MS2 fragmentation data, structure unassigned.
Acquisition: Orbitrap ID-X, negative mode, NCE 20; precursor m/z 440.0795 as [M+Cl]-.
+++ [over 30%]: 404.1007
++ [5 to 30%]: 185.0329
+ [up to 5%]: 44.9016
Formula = C20H15F4N3O2
Groups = amide; alcohol; nitrile; benzene ring; indole; trifluoromethyl; aryl fluoride
Name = (R)-UT-155
Smiles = c12ccc(F)cc1ccn2CC(C)(O)C(=O)Nc1ccc(C#N)c(C(F)(F)F)c1
